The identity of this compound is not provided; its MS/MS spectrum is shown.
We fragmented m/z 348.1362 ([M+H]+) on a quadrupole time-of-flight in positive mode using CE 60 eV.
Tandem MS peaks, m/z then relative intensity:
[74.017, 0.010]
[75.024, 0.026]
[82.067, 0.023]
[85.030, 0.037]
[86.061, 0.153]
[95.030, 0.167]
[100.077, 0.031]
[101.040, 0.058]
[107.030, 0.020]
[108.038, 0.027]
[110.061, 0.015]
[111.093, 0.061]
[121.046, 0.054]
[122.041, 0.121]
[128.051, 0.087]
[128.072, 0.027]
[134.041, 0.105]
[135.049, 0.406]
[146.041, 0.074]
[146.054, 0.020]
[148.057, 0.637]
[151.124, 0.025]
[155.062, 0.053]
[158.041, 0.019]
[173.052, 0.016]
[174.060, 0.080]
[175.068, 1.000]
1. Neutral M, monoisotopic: 347.1281
2. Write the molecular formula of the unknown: C17H18FN3O4
3. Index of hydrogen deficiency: 10
4. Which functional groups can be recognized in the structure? carboxylic acid; amide; benzene ring; morpholine; pyrazole; aryl fluoride
5. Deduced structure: O=C(O)CC1CN(C(=O)Cc2ccn(-c3ccc(F)cc3)n2)CCO1
